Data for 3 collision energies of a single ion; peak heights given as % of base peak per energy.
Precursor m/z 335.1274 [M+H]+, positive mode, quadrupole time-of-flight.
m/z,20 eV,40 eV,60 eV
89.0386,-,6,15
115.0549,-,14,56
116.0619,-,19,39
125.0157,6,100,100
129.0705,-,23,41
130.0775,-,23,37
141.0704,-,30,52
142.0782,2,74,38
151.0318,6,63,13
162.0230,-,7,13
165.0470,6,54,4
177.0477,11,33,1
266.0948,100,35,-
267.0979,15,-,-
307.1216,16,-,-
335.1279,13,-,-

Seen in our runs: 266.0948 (C14H17ClNO2+) tops the low-energy scan, 125.0157 (C7H6Cl+) tops the high-energy scan.
- Write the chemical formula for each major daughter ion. 266.0948 C14H17ClNO2+, 177.0477 C11H10Cl+, 165.0470 C10H10Cl+, 162.0230 C10H7Cl+, 151.0318 C9H8Cl+, 142.0782 C11H10+, 141.0704 C11H9+, 130.0775 C10H10+
- Proposed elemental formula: C16H19ClN4O2
- Proposed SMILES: O=C(CCn1ccnn1)N1CC(CO)C(c2ccc(Cl)cc2)C1
- Name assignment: 1-[(3R,4S)-3-(4-chlorophenyl)-4-(hydroxymethyl)pyrrolidin-1-yl]-3-(1H-1,2,3-triazol-1-yl)propan-1-one
